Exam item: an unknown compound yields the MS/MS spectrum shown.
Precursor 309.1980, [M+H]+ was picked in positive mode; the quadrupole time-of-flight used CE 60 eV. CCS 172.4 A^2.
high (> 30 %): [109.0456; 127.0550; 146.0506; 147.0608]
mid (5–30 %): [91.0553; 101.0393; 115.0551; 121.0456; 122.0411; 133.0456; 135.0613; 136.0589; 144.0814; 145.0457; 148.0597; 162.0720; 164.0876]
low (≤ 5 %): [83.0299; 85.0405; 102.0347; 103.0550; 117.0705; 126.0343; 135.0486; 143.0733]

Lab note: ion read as [M+H]+, so M = 309.1980 - 1.0073 = 308.1907 Da.
Tolerance 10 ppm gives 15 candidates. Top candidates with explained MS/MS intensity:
C18H29O2P +0.7 ppm, 29%
C17H25FN2O2 +2.3 ppm, 61%
C20H24N2O +6.0 ppm, 28%
A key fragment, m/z 109.0456, matches C7H6F+ derived from C17H25FN2O2 and has no counterpart in C18H29O2P.
C17H25FN2O2 accounts for the largest share of fragment intensity and is selected (+2.3 ppm, RDBE 6).
Product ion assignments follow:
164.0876 C10H11FN+, loss of C7H15NO2
147.0608 C10H8F+, loss of C7H18N2O2
145.0457 C10H6F+, loss of C7H20N2O2
135.0613 C9H8F+, loss of C8H18N2O2
133.0456 C9H6F+, loss of C8H20N2O2
121.0456 C8H6F+, loss of C9H20N2O2
109.0456 C7H6F+, loss of C10H20N2O2; fluorobenzyl
Likely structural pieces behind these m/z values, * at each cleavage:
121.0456 *CC(*)c1ccccc1F
109.0456 *C(*)c1ccccc1F
Compound: CCC(C)(C)C(O)C(=O)N1CC(N)C(c2ccccc2F)C1; Formula: C17H25FN2O2
